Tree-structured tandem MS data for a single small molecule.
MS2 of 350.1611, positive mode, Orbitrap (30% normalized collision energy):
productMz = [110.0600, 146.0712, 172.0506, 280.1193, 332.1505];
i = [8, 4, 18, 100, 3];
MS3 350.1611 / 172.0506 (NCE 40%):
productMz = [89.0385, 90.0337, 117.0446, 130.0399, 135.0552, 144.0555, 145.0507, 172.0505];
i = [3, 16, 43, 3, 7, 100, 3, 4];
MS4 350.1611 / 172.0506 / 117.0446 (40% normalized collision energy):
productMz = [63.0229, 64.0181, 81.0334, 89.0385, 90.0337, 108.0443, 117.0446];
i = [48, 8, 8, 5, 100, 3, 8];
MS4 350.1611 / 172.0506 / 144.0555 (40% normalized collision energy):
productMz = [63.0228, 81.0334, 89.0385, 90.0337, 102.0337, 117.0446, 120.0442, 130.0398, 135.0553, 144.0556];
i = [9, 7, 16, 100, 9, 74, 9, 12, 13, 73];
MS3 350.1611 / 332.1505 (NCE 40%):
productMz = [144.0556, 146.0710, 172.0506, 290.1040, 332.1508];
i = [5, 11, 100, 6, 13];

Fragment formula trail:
C19H20N5O2+, minus C10H14N2O gives C9H6N3O+, minus C2HNO gives C7H5N2+
C19H20N5O2+, minus C10H14N2O gives C9H6N3O+, minus CO gives C8H6N3+
C19H20N5O2+, minus H2O gives C19H18N5O+
Q: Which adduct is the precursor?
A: [M+H]+
Q: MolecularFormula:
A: C19H19N5O2
Q: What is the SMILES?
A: CC(C)C(=O)Nc1cccc(NC(=O)c2cccc(-c3ncn[nH]3)c2)c1
